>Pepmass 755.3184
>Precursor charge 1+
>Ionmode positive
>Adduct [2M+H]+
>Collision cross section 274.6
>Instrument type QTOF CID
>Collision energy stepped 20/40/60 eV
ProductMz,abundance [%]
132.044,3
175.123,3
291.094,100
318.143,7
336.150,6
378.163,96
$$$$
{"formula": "C19H21F2N3O3", "smiles": "CCN(Cc1ccccc1NC(=O)c1ccnc(OCC(F)F)c1)C(C)=O"}
